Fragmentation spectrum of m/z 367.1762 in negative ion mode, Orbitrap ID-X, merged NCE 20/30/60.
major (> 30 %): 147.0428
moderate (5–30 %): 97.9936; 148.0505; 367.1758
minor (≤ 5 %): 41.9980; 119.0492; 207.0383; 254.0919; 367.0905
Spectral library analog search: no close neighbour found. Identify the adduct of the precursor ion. [M-H]-. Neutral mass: 368.1848. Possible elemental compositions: C13H21FN10O2 (+0.5 ppm), C10H25ClF4N8 (+2.2 ppm), C20H32O2S2 (-2.4 ppm), C18H26F2N4S (-3.1 ppm), C20H24N4O3 (-3.7 ppm); 33 CHNOPSFCl formulas within 5 ppm. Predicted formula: C20H24N4O3. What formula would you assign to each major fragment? 148.0505 C7H6N3O-, 147.0428 C7H5N3O-, 119.0492 C8H7O-. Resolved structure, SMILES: CC(C)(C)NC(=O)COc1ccc(CNc2ccc3[nH]c(=O)[nH]c3c2)cc1.
